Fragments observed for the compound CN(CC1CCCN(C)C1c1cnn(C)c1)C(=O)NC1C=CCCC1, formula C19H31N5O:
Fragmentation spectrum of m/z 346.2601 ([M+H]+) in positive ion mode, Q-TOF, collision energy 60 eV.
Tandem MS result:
Large (above 30% of base peak)	95.061 [C5H7N2+], 108.081 [C7H10N+], 135.092 [C8H11N2+]
Medium (5-30%)	77.039 [C6H5+], 79.054 [C6H7+], 81.070 [C6H9+], 94.066 [C6H8N+], 107.073 [C7H9N+], 110.097 [C7H12N+], 119.061 [C7H7N2+], 120.069 [C7H8N2+], 149.108 [C9H13N2+]
CCS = 190.2
